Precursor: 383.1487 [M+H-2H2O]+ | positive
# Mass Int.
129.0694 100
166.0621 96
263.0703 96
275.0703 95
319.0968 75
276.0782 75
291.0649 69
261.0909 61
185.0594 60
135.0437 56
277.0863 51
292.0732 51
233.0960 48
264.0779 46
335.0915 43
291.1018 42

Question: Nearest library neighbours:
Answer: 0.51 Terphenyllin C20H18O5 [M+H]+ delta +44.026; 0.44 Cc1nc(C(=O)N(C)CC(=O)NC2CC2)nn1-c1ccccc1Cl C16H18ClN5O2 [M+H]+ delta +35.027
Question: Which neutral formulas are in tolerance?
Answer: C22H26O8 (-0.5 ppm), C25H29Cl2F (-1.2 ppm), C13H23ClF4N8O (+1.4 ppm), C15H32ClN2O7P (-2.4 ppm), C14H32FN4O3PS2 (-2.9 ppm); 83 CHNOPSFCl formulas within 5 ppm
Question: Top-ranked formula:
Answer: C22H26O8
Question: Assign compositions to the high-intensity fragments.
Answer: 319.0968 C20H15O4+; 291.0649 C18H11O4+; 276.0782 C18H12O3+; 275.0703 C18H11O3+; 263.0703 C17H11O3+; 261.0909 C18H13O2+; 185.0594 C12H9O2+; 166.0621 C9H10O3+
Question: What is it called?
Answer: Picropodophyllol
Question: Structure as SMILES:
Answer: COc1cc(C2c3cc4c(cc3C(O)C(CO)C2CO)OCO4)cc(OC)c1OC
Question: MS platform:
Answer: Orbitrap ID-X
Question: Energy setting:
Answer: NCE 60%
